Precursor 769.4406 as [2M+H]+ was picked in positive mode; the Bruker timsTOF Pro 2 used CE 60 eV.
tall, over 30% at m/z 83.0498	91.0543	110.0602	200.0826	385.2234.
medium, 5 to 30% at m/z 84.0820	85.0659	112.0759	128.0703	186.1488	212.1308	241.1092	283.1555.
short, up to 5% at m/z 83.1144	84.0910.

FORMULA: C21H28N4O3
PRECURSOR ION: C42H57N8O6+
FRAGMENTS: 385.2234 C21H29N4O3+; 200.0826 C11H10N3O+; 110.0602 C6H8NO+; 91.0543 C7H7+; 83.0498 C5H7O+
DIAGNOSTIC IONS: 91.0543 = benzyl/tropylium, 84.0820 = tetrahydropyridinium (piperidine type)
NAME: N-(1-benzyl-1H-pyrazol-4-yl)-4-[(oxolan-3-yl)methoxy]piperidine-1-carboxamide
SMILES: O=C(Nc1cnn(Cc2ccccc2)c1)N1CCC(OCC2CCOC2)CC1
